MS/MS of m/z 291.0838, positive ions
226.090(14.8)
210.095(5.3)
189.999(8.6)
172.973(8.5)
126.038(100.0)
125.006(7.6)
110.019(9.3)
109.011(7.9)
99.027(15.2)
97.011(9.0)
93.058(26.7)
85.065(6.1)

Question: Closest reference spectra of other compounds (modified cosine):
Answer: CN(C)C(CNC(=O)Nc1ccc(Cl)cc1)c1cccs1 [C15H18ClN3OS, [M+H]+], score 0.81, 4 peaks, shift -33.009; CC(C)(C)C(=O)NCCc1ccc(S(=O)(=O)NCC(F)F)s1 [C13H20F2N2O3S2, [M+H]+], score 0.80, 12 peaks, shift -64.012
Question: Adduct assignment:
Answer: [M+H]+
Question: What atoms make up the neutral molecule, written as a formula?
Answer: C11H18N2O3S2
Question: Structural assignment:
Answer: CC(C)CC(=O)NCCc1ccc(S(N)(=O)=O)s1
Question: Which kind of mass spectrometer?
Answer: Bruker timsTOF Pro 2
Question: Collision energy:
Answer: stepped 20/40/60 eV
Question: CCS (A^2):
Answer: 161.8
